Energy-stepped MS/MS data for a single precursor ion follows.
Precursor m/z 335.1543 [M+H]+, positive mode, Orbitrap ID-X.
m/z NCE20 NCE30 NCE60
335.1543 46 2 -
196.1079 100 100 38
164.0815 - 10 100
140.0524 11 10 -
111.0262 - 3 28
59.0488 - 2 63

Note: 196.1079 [C9H14N3O2+] is the top peak at low CE, replaced by 164.0815 [C8H10N3O+] once the energy is high.
Question: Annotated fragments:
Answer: 196.1079 C9H14N3O2+, 164.0815 C8H10N3O+, 140.0524 C7H10NS+, 111.0262 C6H7S+, 59.0488 C3H7O+
Question: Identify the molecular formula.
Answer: C16H22N4O2S
Question: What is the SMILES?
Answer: COCCn1nc(C)c(NC(=O)N2CCc3sccc3C2)c1C
